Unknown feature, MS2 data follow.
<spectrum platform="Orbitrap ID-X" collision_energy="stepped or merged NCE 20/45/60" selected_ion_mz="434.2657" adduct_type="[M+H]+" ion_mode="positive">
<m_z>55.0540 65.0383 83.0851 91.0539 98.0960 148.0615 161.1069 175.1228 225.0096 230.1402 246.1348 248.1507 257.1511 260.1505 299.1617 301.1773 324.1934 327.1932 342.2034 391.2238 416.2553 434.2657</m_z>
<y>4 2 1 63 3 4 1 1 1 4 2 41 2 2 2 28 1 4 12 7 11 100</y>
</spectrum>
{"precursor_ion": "C24H32N7O+", "formula": "C24H31N7O", "smiles": "CC1CCN(c2nc(C(=O)N3CCN(Cc4ccccc4)CC3)nc3c2cnn3C)CC1"}
